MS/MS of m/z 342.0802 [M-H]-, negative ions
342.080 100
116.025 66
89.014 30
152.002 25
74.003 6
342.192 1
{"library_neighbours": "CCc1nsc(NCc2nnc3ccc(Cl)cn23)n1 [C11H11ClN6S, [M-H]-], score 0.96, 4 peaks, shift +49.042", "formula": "C13H18ClN5O2S", "fragments": "152.002 C6H3ClN3-, 116.025 C6H2N3-", "smiles": "O=S(=O)(NCc1nnc2ccc(Cl)cn12)N1CCCCCC1", "instrument": "Bruker timsTOF Pro 2", "collision_energy": "20/40/60 eV combined", "ccs": "177.1"}
